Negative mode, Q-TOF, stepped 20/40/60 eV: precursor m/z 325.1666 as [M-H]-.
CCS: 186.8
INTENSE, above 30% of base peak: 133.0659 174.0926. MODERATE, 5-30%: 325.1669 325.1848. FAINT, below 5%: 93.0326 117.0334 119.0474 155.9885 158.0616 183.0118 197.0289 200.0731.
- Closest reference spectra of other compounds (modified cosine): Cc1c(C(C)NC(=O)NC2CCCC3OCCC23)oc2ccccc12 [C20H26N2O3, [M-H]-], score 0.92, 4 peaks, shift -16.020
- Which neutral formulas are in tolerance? C18H22N4O2 (-1.2 ppm), C16H27N2O3P (-6.3 ppm), C18H27FO2S (+7.0 ppm), C10H23FN6O5 (+7.6 ppm); 31 CHNOPSFCl formulas within 10 ppm
- Which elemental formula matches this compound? C18H22N4O2
- Key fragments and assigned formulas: 200.0731 C12H10NO2-, 174.0926 C11H12NO-, 133.0659 C9H9O-
- Interpret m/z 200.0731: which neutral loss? C6H11N3
- Top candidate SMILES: Cc1cc(CNC(=O)NC(C)c2oc3ccccc3c2C)n(C)n1
- Which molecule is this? 3-[(1,3-dimethyl-1H-pyrazol-5-yl)methyl]-1-[(1R)-1-(3-methyl-1-benzofuran-2-yl)ethyl]urea
